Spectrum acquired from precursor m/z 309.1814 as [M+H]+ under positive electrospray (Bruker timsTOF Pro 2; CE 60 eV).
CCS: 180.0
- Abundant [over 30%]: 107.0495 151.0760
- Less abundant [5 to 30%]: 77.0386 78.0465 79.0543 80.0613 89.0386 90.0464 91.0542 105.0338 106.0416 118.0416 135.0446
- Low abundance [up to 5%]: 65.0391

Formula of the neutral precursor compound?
C16H24N2O4
Functional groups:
carboxylic acid, methoxy, tertiary amine, benzene ring, piperazine
Compound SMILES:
COc1ccc(CN2CCN(CCC(=O)O)CC2)cc1OC
